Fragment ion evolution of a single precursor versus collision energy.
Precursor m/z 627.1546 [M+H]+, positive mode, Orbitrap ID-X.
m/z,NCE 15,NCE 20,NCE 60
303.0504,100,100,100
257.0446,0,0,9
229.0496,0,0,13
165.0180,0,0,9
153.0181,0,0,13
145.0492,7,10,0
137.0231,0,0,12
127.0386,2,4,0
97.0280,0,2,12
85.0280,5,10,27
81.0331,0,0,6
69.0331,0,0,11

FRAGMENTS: 303.0504 C15H11O7+; 153.0181 C7H5O4+; 137.0231 C7H5O3+; 97.0280 C5H5O2+; 85.0280 C4H5O2+; 69.0331 C4H5O+
FORMULA: C27H30O17
CLASS: Flavonoids / Flavonoid glycosides
SMILES: O=c1c(OC2OC(CO)C(O)C(O)C2OC2OC(CO)C(O)C(O)C2O)c(-c2ccc(O)c(O)c2)oc2cc(O)cc(O)c12
NAME: Baimaside
